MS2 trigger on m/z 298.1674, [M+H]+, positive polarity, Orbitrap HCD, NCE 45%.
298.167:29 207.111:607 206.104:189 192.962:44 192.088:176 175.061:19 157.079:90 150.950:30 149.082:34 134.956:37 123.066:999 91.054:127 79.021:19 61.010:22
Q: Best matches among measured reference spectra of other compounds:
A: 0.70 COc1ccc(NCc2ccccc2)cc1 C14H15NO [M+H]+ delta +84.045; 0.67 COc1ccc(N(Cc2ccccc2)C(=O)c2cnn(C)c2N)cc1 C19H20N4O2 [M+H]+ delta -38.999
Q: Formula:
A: C16H19N5O
Q: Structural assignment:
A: Cn1ncc(-c2noc(C(C)(C)Cc3ccccc3)n2)c1N
